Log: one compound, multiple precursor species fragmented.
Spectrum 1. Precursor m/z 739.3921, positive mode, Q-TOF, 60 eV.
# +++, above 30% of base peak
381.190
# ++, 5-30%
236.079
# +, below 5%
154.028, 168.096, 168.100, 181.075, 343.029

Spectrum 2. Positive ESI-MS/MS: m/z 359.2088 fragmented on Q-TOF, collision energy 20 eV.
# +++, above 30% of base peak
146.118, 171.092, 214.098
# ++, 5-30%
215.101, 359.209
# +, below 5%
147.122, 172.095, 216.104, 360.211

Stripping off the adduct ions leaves 358.2014 from 739.3921 as [2M+Na]+; 358.2015 from 359.2088 as [M+H]+.
Give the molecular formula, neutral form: C19H26N4O3. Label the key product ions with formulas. from the [2M+Na]+ precursor, 381.190 C19H26N4NaO3+; 236.079 C12H11N3NaO+; 168.100 C7H15NNaO2+. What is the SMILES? CCOCC1CN(C(=O)NCc2ccccc2-n2ccc(C)n2)CCO1.
